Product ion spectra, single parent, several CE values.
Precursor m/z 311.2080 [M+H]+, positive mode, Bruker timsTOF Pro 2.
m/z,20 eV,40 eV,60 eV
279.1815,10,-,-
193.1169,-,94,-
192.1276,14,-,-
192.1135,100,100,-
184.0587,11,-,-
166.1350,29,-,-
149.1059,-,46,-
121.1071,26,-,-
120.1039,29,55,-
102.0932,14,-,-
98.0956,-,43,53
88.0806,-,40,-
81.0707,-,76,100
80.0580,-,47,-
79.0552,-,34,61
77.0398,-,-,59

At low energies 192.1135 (C10H14N3O+) dominates the spectrum; 81.0707 (C6H9+) does so at high energies.
Which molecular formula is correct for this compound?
C15H26N4O3
SMILES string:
COCCC(CO)NC(=O)NC1CCCCC1n1cccn1
What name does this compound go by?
3-(1-hydroxy-4-methoxybutan-2-yl)-1-[2-(1H-pyrazol-1-yl)cyclohexyl]urea
